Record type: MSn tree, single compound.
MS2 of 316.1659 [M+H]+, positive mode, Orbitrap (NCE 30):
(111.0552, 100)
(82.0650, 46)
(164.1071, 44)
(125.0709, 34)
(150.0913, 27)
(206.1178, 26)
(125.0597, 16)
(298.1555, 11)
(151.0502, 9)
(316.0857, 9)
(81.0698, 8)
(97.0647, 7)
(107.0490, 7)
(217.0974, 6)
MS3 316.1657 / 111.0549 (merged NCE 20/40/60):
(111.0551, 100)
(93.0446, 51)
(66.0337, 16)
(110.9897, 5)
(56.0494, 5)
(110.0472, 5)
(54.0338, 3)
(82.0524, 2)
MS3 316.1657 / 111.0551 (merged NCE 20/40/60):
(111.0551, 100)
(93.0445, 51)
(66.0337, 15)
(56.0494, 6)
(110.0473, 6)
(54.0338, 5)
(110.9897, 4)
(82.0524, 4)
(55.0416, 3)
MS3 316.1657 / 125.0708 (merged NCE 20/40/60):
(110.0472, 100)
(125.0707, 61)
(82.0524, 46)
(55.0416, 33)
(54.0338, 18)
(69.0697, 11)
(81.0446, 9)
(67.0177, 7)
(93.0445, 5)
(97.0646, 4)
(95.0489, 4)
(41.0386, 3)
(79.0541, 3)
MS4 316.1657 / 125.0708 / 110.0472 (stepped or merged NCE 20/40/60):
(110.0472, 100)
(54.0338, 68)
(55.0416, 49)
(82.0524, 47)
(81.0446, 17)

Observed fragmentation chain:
C17H22N3O3+, minus C12H15NO2 gives C5H7N2O+
C17H22N3O3+, minus C12H15NO2 gives C5H7N2O+
C17H22N3O3+, minus C11H13NO2 gives C6H9N2O+, minus CH3 gives C5H6N2O+
Formula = C17H21N3O3
Smiles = COc1ncccc1NC(=O)CC1(n2cccc2)CCOCC1
Name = EiM08-38832
